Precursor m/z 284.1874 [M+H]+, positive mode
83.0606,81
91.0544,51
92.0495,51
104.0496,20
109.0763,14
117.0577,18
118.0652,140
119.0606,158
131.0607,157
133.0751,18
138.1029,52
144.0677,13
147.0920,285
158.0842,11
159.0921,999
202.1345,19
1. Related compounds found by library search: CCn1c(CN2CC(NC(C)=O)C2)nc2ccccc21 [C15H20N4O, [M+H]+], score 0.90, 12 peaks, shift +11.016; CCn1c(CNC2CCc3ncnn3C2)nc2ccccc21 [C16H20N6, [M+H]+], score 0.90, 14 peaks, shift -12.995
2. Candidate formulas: C16H21N5 (+1.5 ppm), C12H26FNO5 (+2.2 ppm), C15H26ClN3 (-5.0 ppm), C15H25NO4 (+6.2 ppm), C10H23F2N5O2 (-6.6 ppm); 12 CHNOPSFCl formulas within 10 ppm
3. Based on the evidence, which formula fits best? C16H21N5
4. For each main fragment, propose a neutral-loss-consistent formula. 159.0921 C10H11N2+; 147.0920 C9H11N2+; 131.0607 C8H7N2+; 119.0606 C7H7N2+; 83.0606 C4H7N2+
5. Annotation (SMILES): CCn1c(CNCCn2cc(C)cn2)nc2ccccc21
6. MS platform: Bruker timsTOF Pro 2
7. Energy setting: 40 eV
8. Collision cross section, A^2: 166.7
